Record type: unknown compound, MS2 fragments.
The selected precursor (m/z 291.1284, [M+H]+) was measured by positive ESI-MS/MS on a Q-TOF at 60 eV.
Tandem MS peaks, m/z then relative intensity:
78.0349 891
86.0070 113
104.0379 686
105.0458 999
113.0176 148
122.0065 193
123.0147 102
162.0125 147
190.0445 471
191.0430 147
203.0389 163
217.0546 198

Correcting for [M+H]+, the parent compound comes out at 291.1284 - 1.0073 = 290.1211 Da.
10 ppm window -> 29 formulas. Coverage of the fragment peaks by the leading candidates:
C12H23N2O2PS -2.3 ppm, 88%
C14H18N4OS +3.4 ppm, 100%
C12H20FN2O3P +5.4 ppm, 87%
C11H16F2N4O3 +7.2 ppm, 91%
The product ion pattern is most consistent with C14H18N4OS (mass error +3.4 ppm, RDBE 8).
Product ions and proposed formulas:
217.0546 C10H9N4S+, loss of C4H10O
203.0389 C9H7N4S+, loss of C5H12O
190.0445 C9H8N3S+, loss of C5H11NO
162.0125 C7H4N3S+, loss of C7H15NO
78.0349 C5H4N+, loss of C9H15N3OS
Rough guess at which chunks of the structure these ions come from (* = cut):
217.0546 *C(C)CN(*)c1nnc(-c2ccccn2)s1
203.0389 *CN(C*)c1nnc(-c2ccccn2)s1
162.0125 *c1nnc(-c2ccccn2)s1
78.0349 *c1ccccn1
Note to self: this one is CC1CN(c2nnc(-c3ccccn3)s2)CC(C)(C)O1, C14H18N4OS.
